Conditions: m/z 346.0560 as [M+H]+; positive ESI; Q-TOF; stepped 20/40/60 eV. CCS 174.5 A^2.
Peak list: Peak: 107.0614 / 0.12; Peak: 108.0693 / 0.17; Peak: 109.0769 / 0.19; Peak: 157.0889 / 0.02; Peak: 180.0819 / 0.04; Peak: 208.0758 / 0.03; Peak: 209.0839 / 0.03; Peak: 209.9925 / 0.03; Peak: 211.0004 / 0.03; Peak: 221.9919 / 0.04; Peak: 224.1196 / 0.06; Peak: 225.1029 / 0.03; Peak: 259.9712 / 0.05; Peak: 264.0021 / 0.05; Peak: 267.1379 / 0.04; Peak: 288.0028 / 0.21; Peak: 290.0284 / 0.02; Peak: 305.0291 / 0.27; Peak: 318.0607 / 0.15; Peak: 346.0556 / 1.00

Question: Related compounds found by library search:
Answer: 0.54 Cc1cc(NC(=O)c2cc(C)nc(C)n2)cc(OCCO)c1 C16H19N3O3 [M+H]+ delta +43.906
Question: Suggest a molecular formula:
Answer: C16H16BrN3O
Question: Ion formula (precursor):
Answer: C16H17BrN3O+
Question: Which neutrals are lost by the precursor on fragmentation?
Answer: CO (carbon monoxide) to 318.0607
Question: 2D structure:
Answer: c1(C)nc(C)cc(C(=O)N2CCCc3cc(Br)ccc32)n1
